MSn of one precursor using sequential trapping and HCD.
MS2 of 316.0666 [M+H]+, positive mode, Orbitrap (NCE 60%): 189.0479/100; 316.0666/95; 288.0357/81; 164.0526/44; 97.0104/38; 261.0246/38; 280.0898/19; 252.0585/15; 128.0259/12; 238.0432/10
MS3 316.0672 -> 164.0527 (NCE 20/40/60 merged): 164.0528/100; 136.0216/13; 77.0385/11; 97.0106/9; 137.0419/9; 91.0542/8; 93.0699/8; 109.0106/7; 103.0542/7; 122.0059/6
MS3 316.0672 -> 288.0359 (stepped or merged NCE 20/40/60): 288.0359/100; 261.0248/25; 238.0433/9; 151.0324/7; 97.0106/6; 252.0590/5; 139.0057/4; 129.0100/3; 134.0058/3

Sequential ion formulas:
C16H15ClN3S+ -(C2H4)-> C14H11ClN3S+
Question: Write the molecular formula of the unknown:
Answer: C16H14ClN3S
Question: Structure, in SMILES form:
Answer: Clc1cccc(Nc2ncnc3sc4c(c23)CCCC4)c1
